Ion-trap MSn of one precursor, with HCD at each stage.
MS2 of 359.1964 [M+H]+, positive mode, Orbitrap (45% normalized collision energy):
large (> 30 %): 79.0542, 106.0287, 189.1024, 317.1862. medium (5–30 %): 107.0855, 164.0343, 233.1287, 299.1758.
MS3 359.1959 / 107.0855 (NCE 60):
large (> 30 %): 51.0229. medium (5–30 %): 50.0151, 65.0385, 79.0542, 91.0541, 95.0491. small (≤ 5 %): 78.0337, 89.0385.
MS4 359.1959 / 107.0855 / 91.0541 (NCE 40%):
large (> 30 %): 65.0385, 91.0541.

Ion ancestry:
C20H27N2O4+, minus C12H16N2O4 gives C8H11+, minus CH4 gives C7H7+
Formula: C20H26N2O4
Smiles: COC(=O)c1ccnc(C(=O)N2CC(C)(C)OC3(CC4CCC3C4)C2)c1
